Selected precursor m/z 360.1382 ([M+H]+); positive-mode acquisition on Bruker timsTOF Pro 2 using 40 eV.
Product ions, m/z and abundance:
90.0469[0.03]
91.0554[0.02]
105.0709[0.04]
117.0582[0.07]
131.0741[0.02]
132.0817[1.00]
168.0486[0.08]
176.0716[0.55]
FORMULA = C18H21N3O3S
NAME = 2-(2-methylpropyl)-N-{[4-(2-oxo-1,3-oxazolidin-3-yl)phenyl]methyl}-1,3-thiazole-4-carboxamide
SMILES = CC(C)Cc1nc(C(=O)NCc2ccc(N3CCOC3=O)cc2)cs1
